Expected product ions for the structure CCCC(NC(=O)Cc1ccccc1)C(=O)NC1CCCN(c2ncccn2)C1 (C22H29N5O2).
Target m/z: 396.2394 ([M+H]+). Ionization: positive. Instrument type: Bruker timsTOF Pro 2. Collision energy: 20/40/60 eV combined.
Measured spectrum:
91.055 7 C7H7+
108.057 11 C5H6N3+
134.072 18 C7H8N3+
162.104 100 C9H12N3+
179.130 42 C9H15N4+
190.124 11 C12H16NO+
278.199 7 C14H24N5O+
396.240 89 C22H30N5O2+
Collision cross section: 191.3
